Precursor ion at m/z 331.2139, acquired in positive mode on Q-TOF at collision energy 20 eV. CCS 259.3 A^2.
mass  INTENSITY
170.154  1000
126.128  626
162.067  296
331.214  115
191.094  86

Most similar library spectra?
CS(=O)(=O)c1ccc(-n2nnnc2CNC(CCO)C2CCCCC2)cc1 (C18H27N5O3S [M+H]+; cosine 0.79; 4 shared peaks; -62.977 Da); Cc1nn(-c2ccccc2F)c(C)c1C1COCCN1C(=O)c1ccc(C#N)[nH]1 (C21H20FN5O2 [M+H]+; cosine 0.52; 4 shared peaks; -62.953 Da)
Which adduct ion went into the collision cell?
[M+H]+
Provide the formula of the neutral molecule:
C18H26N4O2
Precursor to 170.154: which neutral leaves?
C8H7N3O
2D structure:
Cc1ccnc(-c2noc(CNC(CCO)C3CCCCC3)n2)c1
